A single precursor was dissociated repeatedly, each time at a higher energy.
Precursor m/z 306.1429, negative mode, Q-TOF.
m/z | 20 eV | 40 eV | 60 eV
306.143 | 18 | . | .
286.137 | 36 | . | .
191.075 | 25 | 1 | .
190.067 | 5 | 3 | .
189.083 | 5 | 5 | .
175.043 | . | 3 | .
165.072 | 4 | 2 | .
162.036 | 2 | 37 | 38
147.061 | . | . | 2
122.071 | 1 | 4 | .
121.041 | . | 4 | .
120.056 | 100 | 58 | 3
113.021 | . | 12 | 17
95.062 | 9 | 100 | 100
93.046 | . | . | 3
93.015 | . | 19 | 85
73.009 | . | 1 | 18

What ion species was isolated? [M-H]-. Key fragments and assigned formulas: 286.137 C16H17FN3O-, 191.075 C11H10FNO-, 162.036 C9H5FNO-, 120.056 C6H6N3-, 113.021 C6H3F2-, 93.015 C6H2F-. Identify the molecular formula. C16H19F2N3O. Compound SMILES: CCCC(NC(=O)Cc1cc(C)[nH]n1)c1ccc(F)cc1F.
